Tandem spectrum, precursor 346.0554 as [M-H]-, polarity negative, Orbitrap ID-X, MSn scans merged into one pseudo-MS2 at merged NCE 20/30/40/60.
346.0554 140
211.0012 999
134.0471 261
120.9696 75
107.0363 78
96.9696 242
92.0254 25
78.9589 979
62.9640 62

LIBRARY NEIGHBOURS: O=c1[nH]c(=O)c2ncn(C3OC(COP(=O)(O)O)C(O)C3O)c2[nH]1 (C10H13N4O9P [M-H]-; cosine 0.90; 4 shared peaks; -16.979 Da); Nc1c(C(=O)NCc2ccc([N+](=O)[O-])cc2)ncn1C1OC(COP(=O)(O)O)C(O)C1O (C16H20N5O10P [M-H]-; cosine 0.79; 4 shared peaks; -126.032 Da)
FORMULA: C10H14N5O7P
FRAGMENTS: 211.0012 C5H8O7P-; 134.0471 C5H4N5-; 78.9589 O3P-
CLASS: Nucleosides, nucleotides, and analogues / Ribonucleoside 3'-phosphates
SMILES: Nc1ncnc2c1ncn2C1OC(CO)C(OP(=O)(O)O)C1O
NAME: 3'-Adenylic acid
MAIN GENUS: Homo
